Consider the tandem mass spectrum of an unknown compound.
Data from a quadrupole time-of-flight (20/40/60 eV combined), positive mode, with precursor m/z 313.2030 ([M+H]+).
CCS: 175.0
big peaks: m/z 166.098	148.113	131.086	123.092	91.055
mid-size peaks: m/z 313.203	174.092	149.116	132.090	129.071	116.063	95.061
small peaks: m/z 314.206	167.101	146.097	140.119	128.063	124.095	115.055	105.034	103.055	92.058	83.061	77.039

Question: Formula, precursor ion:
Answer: C18H25N4O+
Question: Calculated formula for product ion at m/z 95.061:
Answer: C5H7N2+
Question: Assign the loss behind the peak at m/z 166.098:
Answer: C10H13N
Question: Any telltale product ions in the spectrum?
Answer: 91.055 = benzyl/tropylium
Question: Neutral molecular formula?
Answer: C18H24N4O
Question: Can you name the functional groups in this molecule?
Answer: urea; benzene ring; pyrrolidine; pyrazole
Question: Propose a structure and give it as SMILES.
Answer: Cc1cc(CC(C)NC(=O)N2CCCC2c2ccccc2)n[nH]1
